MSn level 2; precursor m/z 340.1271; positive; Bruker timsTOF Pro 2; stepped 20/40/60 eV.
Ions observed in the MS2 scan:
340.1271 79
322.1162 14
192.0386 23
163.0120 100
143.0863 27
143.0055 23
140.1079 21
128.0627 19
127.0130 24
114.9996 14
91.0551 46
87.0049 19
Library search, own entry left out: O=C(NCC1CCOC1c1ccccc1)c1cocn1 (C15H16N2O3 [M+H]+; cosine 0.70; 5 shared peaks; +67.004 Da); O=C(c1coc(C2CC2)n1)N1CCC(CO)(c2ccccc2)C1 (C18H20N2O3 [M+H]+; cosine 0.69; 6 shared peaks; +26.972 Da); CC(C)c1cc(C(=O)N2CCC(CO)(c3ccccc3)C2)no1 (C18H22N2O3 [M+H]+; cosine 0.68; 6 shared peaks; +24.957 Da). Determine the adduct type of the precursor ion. [M+H]+. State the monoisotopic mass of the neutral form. 339.1195. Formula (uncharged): C16H16F3N3O2. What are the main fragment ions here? 322.1162 C16H15F3N3O+; 192.0386 C6H5F3N3O+; 163.0120 C5H2F3N2O+; 143.0055 C5HF2N2O+. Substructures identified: amide; alcohol; benzene ring; pyrrolidine; pyrazole; trifluoromethyl. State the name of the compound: {3-phenyl-1-[3-(trifluoromethyl)-1H-pyrazole-5-carbonyl]pyrrolidin-3-yl}methanol. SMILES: O=C(c1cc(C(F)(F)F)n[nH]1)N1CCC(CO)(c2ccccc2)C1.
